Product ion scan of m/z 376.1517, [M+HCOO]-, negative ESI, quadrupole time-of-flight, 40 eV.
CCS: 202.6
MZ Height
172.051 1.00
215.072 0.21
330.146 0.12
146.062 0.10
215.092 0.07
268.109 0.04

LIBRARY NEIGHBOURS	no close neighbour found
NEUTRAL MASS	331.1532
CANDIDATE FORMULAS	C17H21N3O4 (+0.9 ppm), C14H22FN3O5 (-2.6 ppm), C9H25N5O6S (+2.8 ppm), C18H22FN3S (+5.0 ppm), C15H20F3N3O2 (+8.3 ppm); 44 CHNOPSFCl formulas within 10 ppm
FORMULA	C17H21N3O4
FRAGMENTS	330.146 C17H20N3O4-, 172.051 C9H6N3O-, 146.062 C9H8NO-
SMILES	COC1(c2noc(-c3ccc(CNC(C)=O)cc3)n2)CCOCC1
NAME	N-({4-[3-(4-methoxyoxan-4-yl)-1,2,4-oxadiazol-5-yl]phenyl}methyl)acetamide
